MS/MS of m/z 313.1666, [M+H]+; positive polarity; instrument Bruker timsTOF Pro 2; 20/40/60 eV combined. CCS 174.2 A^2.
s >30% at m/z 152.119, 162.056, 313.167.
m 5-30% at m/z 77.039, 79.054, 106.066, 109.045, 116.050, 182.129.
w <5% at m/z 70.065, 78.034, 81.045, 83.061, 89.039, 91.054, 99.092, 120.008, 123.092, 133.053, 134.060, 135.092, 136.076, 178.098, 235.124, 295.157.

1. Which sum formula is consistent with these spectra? C17H20N4O2
2. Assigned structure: O=C(c1ccc(C2CC2)nc1O)N1CCCC(c2ccn[nH]2)C1
3. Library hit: 6-cyclopropyl-3-[3-(1H-pyrazol-5-yl)piperidine-1-carbonyl]pyridin-2-ol
